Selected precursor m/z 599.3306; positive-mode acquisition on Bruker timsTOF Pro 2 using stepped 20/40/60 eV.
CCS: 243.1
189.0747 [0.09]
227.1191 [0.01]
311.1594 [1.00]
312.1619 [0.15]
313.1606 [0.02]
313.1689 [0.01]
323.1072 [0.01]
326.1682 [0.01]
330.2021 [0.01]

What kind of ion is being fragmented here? [2M+Na]+
Elemental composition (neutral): C14H20N6O
What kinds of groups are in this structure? amide; pyrazole
Propose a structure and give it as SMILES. Cc1c(C(C)NC(=O)c2cnc(N(C)C)cn2)cnn1C
Identify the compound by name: N-[1-(1,5-dimethyl-1H-pyrazol-4-yl)ethyl]-5-(dimethylamino)pyrazine-2-carboxamide
